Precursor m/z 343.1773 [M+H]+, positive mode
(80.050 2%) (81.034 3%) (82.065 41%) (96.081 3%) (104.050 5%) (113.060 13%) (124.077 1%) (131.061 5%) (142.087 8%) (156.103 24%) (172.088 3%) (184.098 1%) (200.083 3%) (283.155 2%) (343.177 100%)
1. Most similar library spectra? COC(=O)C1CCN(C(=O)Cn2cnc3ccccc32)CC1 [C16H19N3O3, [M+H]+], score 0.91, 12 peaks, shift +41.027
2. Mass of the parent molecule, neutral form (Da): 342.1692
3. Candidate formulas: C17H30Cl2F2 (+2.2 ppm), C16H27N2O4P (-2.4 ppm), C18H22N4O3 (+2.4 ppm), C15H32ClO4P (-7.7 ppm); 46 CHNOPSFCl formulas within 10 ppm
4. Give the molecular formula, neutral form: C18H22N4O3
5. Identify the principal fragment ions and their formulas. 156.103 C8H14NO2+; 113.060 C6H9O2+; 82.065 C5H8N+
6. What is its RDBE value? 10
7. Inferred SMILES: COC(=O)C1CCN(C(=O)Cn2nc(C)nc2-c2ccccc2)CC1
8. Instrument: Bruker timsTOF Pro 2
9. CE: 20/40/60 eV combined
10. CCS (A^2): 187.9
